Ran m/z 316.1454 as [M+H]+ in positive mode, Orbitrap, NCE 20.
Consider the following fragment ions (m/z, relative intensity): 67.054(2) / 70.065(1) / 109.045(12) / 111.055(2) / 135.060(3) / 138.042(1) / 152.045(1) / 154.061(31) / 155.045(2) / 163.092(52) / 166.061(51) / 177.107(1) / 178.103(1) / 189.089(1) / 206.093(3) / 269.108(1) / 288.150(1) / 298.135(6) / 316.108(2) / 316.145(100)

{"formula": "C17H18FN3O2", "fragments": "166.061 C7H8N3O2+; 163.092 C11H12F+; 154.061 C6H8N3O2+", "diagnostic_ions": "109.045 = fluorobenzyl", "smiles": "COc1nccc(C(=O)N2CCCC2Cc2cccc(F)c2)n1"}
